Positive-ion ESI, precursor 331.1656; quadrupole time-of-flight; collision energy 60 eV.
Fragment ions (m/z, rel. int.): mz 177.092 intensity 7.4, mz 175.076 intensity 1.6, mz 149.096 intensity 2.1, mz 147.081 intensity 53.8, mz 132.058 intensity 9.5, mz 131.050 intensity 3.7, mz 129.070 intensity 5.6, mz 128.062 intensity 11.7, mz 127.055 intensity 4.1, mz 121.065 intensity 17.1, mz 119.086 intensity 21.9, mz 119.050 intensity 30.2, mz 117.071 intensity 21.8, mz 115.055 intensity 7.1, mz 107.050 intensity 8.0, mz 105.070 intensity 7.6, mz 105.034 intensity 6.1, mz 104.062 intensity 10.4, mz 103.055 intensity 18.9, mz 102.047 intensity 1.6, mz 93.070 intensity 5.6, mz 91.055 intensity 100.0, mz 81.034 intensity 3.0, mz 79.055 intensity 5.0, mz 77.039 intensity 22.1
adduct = [M+H]+
neutral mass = 330.1580
formula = C18H22N2O4
diagnostic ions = 91.055 = benzyl/tropylium; 77.039 = phenyl
smiles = COc1cc2c(cc1CN(CC(N)=O)Cc1ccco1)OC(C)C2
name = 2-{[(furan-2-yl)methyl][(5-methoxy-2-methyl-2,3-dihydro-1-benzofuran-6-yl)methyl]amino}acetamide
